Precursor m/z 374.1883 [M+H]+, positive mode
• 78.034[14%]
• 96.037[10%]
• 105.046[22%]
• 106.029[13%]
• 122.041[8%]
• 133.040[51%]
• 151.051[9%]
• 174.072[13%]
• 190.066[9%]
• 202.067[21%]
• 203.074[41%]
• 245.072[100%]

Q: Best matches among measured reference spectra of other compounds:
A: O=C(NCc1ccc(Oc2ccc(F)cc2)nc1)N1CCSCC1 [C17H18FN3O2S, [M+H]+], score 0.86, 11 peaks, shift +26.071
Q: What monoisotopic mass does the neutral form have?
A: 373.1802
Q: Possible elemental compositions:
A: C14H30Cl2FN5O (-0.3 ppm), C20H24FN3O3 (+2.3 ppm), C14H26F3N3O5 (-3.8 ppm), C14H33Cl2N5S (-6.3 ppm); 68 CHNOPSFCl formulas within 10 ppm
Q: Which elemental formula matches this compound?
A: C20H24FN3O3
Q: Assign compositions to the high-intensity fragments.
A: 245.072 C13H10FN2O2+, 203.074 C12H10FNO+, 202.067 C12H9FNO+, 190.066 C11H9FNO+, 174.072 C11H9FN+, 106.029 C6H4NO+, 96.037 C6H5F+, 78.034 C5H4N+
Q: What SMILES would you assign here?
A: CC1(C)CC(NC(=O)NCc2ccc(Oc3ccc(F)cc3)nc2)CCO1
Q: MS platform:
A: Bruker timsTOF Pro 2
Q: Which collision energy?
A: 60 eV
Q: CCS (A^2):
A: 202.3
